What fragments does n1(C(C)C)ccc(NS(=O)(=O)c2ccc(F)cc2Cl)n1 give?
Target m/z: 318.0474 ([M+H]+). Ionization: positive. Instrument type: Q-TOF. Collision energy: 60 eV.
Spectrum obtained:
82.040 35
83.048 100
110.072 8
128.991 20
148.043 4
148.963 16
154.994 16
156.002 6
175.055 12
176.958 28
183.013 21
